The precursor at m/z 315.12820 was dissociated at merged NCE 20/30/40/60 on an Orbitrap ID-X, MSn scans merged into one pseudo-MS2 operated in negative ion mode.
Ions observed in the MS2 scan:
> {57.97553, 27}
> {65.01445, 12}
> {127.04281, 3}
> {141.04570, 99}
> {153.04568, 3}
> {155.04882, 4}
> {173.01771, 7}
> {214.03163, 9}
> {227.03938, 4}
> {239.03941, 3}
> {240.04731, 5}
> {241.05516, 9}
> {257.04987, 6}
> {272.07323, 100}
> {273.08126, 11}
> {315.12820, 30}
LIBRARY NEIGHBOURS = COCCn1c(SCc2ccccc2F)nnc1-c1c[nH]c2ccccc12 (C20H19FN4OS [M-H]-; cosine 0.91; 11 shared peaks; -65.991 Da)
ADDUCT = [M-H]-
FORMULA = C16H20N4OS
FRAGMENTS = 273.08126 C13H13N4OS-; 272.07323 C13H12N4OS-; 257.04987 C12H9N4OS-; 241.05516 C12H9N4S-; 239.03941 C12H7N4S-; 227.03938 C11H7N4S-; 214.03163 C10H6N4S-
SMILES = COCCn1c(SC(C)C)nnc1-c1c[nH]c2ccccc12
